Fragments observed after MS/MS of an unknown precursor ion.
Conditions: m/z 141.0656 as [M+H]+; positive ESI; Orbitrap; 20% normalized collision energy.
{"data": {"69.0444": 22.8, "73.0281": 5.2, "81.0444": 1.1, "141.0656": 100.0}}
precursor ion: C6H9N2O2+
fragments: 73.0281 C3H5O2+, 69.0444 C3H5N2+
formula: C6H8N2O2
rdbe: 4
class: Organoheterocyclic compounds > Azoles
groups: carboxylic acid, imidazole
smiles: c1cn(CCC(=O)O)cn1
